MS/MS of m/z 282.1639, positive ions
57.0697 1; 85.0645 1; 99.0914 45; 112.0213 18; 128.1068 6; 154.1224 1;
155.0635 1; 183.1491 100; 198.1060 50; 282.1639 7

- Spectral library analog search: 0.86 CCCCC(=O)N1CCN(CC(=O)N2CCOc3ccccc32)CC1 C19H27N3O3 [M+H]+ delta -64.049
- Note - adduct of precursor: [M+H]+
- Neutral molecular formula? C14H23N3OS
- Compound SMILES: c1(C)csc(CN2CCN(C(=O)CCCC)CC2)n1
- Instrument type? Orbitrap ID-X
- Which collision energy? NCE 30
